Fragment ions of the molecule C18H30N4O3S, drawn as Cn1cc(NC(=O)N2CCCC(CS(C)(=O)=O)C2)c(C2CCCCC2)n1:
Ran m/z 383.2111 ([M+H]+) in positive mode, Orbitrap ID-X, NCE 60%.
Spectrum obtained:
m/z = 206.129 178.090 133.076 124.050 120.080 98.096 91.054 84.081 83.085 81.070 81.044 55.054 44.049
rel. int. = 98 19 10 100 3 8 11 3 48 6 3 86 3
assignment = [C11H16N3O+] [C7H16NO2S+] [C8H9N2+] [C5H6N3O+] [C8H10N+] [C6H12N+] - [C5H10N+] [C6H11+] [C6H9+] [C4H5N2+] [C4H7+] [C2H6N+]
